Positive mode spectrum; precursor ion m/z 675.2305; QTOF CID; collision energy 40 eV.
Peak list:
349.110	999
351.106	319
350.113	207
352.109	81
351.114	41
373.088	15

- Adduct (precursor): [2M+Na]+
- State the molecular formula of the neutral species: C16H20ClFN2O2
